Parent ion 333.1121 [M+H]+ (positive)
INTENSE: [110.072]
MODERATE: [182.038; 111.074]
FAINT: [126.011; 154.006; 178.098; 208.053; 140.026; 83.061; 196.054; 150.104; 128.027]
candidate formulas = C16H17ClN4O2 (+2.5 ppm), C10H19ClF2N4O4 (-4.4 ppm), C11H18Cl2N8 (+5.0 ppm), C12H15F3N6S (+5.2 ppm); 82 CHNOPSFCl formulas within 10 ppm
formula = C16H17ClN4O2
rdbe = 10
smiles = N(C(=O)C1CCC(=O)N(c2cnn(C)c2)C1)c1ccc(Cl)cc1
instrument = Bruker timsTOF Pro 2
collision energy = 40 eV
ccs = 185.8
